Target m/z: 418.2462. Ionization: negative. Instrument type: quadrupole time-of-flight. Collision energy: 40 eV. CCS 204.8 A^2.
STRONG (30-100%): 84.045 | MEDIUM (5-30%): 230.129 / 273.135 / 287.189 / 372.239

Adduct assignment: [M+HCOO]-
Formula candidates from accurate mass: C20H31N5O2 (+0.6 ppm), C15H32ClN9 (+2.9 ppm), C18H36N3O3P (-3.8 ppm); 19 CHNOPSFCl formulas within 10 ppm
Deduce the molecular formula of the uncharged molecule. C20H31N5O2
Fragment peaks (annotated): 372.239 C20H30N5O2-, 287.189 C16H23N4O-, 273.135 C14H17N4O2-, 230.129 C13H16N3O-, 84.045 C4H6NO-
Detected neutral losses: CH2O2 (formic acid from the adduct) to 372.239
Rings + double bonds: 8
Propose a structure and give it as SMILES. CN(C(=O)N1CC(CNC(=O)C2CC2)C(c2cncn2C)C1)C1CCCC1
